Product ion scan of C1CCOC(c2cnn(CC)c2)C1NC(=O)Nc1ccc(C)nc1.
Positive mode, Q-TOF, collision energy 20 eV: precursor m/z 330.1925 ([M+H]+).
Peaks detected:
HIGH [30-100%]: 179.1187
MID [5-30%]: 152.0828, 330.1928, 196.1454, 135.0558, 234.1244
LOW [0-5%]: 109.0768
